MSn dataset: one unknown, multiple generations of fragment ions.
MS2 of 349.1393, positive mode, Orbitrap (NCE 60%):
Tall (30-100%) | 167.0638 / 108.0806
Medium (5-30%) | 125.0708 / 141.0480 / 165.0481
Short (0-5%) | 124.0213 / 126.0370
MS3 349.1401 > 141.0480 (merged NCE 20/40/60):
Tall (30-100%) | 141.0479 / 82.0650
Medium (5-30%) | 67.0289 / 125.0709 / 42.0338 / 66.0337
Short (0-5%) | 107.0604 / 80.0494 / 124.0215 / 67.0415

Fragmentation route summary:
C18H25N2OS2+ -(C12H16OS)-> C6H9N2S+
{"adduct": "[M+H]+", "formula": "C18H24N2OS2", "smiles": "Cc1cc(C)nc(SCC[S+]([O-])c2ccc(C(C)(C)C)cc2)n1"}
